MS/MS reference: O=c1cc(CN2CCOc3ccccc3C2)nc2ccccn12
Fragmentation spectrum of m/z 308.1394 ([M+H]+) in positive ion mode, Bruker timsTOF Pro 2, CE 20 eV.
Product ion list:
95.0606 160
159.0559 240
202.0976 668
214.0869 303
280.1442 30
290.1291 33
308.1392 999
